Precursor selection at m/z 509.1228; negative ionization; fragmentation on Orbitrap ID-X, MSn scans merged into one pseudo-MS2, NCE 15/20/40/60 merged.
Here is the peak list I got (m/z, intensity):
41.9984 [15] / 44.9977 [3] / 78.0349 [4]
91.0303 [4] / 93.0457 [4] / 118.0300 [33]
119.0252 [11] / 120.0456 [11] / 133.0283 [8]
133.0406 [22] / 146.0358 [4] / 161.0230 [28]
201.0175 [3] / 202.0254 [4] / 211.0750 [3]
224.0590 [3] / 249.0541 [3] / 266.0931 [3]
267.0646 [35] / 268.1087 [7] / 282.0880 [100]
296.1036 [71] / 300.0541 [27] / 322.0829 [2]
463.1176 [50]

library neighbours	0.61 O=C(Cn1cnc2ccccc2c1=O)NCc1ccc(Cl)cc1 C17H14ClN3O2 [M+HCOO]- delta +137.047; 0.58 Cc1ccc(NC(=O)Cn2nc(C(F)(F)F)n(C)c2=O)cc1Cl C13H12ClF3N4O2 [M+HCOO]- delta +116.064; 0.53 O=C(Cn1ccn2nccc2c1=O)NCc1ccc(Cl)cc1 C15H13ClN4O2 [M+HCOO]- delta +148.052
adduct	[M+HCOO]-
candidate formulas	C24H21ClN4O4 (-1.2 ppm), C23H25ClO8 (+1.7 ppm), C23H13FN10O (-2.6 ppm), C21H20F3N4O3P (+4.5 ppm); 177 CHNOPSFCl formulas within 5 ppm
formula	C24H21ClN4O4
neutral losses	CH2O2 (formic acid from the adduct) to 463.1176
smiles	C(C(=O)NCc1ccccc1Cl)n1c(=O)n(Cc2ccc(OC)cc2)c(=O)c2ncccc21
